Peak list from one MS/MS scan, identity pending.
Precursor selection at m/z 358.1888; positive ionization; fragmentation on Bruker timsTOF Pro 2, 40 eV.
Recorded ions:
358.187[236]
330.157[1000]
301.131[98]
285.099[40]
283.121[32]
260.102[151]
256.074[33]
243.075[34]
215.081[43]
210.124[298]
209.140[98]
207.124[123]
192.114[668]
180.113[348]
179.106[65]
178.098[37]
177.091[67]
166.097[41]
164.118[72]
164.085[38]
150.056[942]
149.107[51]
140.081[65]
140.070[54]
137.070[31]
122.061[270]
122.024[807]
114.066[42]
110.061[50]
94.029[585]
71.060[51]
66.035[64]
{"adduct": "[M+H]+", "formula": "C18H23N5O3", "rdbe": "10", "groups": "amide; phenol; aniline nitrogen; pyridine; pyrrolidine; pyrimidine", "smiles": "CCOc1cc(C(=O)N2CCC(c3cc(O)nc(N(C)C)n3)C2)ccn1"}
